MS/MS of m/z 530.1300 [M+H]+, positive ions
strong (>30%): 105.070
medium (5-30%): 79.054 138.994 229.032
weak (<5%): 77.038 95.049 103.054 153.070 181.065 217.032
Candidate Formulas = C29H24ClN3O3S (+0.1 ppm), C27H29ClNO4PS (-3.1 ppm), C24H24N3O9P (-4.3 ppm), C33H15F4N3 (+4.7 ppm); 265 CHNOPSFCl formulas within 5 ppm
Formula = C29H24ClN3O3S
Fragments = 229.032 C13H9O2S+, 138.994 C7H4ClO+, 105.070 C8H9+, 103.054 C8H7+, 79.054 C6H7+
Smiles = Cc1ccc(CN(Cc2ccc(-c3ccccc3S(=O)(=O)NC#N)cc2)C(=O)c2ccccc2Cl)cc1
Instrument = Orbitrap ID-X
Collision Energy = NCE 60%
